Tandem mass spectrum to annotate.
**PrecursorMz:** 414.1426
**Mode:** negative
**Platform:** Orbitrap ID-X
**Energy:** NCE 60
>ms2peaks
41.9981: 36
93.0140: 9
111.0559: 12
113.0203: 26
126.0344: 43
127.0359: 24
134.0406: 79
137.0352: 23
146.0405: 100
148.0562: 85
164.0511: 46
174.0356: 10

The [M-H]- assignment implies a neutral mass of 414.1426 + 1.0073 = 415.1499 Da.
Within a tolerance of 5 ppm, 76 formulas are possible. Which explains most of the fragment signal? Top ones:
C25H19F2N3O +0.6 ppm, 95%
C16H22FN5O7 -1.1 ppm, 95%
C22H20F3N3O2 -2.1 ppm, 100%
C17H23F2N5O3S +2.2 ppm, 100%
Fragment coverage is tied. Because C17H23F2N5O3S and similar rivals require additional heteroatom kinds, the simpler C22H20F3N3O2 is chosen (-2.1 ppm; RDBE 13).
Interpretation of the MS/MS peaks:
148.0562 C9H7FN-, loss of C13H12F2N2O2
146.0405 C9H5FN-, loss of C13H14F2N2O2
134.0406 C8H5FN-, loss of C14H14F2N2O2
127.0359 C7H5F2-, loss of C15H14FN3O2
126.0344 C9H4N-, loss of C13H15F3N2O2
113.0203 C6H3F2-, loss of C16H16FN3O2
41.9981 CNO-, loss of C21H19F3N2O; cyanate
The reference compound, C1(=O)C(NC(=O)Cc2c[nH]c3ccc(F)cc23)CCCN1Cc1ccc(F)cc1F, has the formula C22H20F3N3O2.
